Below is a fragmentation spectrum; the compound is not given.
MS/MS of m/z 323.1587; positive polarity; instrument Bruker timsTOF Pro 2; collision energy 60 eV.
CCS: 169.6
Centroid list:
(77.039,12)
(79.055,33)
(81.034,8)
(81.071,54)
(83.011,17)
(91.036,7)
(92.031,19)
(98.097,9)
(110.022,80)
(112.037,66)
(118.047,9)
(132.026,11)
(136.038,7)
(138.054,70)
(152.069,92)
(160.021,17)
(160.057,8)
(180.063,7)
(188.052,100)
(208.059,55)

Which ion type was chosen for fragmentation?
[M+H]+
What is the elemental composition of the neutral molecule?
C14H21F3N2O3
Inferred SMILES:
O=C(NCC1CCCC1O)C1CCCN(CC(F)(F)F)C1=O
